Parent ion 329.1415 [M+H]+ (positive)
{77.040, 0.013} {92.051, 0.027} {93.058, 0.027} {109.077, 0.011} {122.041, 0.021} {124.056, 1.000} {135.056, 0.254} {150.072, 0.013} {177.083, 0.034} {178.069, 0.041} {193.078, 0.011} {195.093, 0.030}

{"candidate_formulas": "C14H26F2O2S2 (0.0 ppm), C12H20F4N4S (-0.8 ppm), C17H17FN4O2 (+2.0 ppm), C13H25FO6S (-4.2 ppm), C15H16F4N4 (+9.5 ppm); 51 CHNOPSFCl formulas within 10 ppm", "formula": "C17H17FN4O2", "fragments": "178.069 C10H9FNO+; 177.083 C10H10FN2+; 124.056 C7H7FN+", "smiles": "O=C(NCc1cccnc1)NC1CCN(c2ccccc2F)C1=O", "instrument": "Bruker timsTOF Pro 2", "collision_energy": "40 eV", "ccs": "171.8"}
